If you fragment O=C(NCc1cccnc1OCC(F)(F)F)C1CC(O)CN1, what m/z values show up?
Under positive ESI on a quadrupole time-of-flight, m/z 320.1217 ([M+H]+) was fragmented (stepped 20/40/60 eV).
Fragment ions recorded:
- +++ [30-100%]: 320.122 [C13H17F3N3O3+], 190.048 [C8H7F3NO+], 86.060 [C4H8NO+]
- ++ [5-30%]: 207.075 [C8H10F3N2O+], 92.050 [C6H6N+], 68.050 [C4H6N+]
- + [0-5%]: 275.101 [C12H14F3N2O2+], 162.053 [C7H7F3N+]
Collision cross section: 167.9
